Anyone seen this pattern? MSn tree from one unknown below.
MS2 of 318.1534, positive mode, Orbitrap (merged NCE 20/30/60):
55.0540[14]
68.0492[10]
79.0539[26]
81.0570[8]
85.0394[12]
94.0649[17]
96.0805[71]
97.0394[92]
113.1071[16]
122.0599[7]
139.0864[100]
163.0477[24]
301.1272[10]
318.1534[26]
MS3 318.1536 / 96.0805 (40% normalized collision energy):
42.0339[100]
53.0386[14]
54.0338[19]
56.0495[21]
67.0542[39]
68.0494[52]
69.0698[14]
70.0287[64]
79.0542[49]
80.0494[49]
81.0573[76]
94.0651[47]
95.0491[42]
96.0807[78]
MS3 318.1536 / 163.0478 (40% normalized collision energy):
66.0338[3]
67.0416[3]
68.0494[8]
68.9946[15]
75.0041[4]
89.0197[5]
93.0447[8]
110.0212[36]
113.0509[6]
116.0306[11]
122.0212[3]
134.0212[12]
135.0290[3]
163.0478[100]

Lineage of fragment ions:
C13H19F3N5O+, minus C7H9F3N4O gives C6H10N+
C13H19F3N5O+, minus C7H13N3O gives C6H6F3N2+
Selected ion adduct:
[M+H]+
Molecular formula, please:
C13H18F3N5O
Elucidated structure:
Cn1nc(C(F)(F)F)cc1CNC(=O)N1CC2CCC2(N)C1
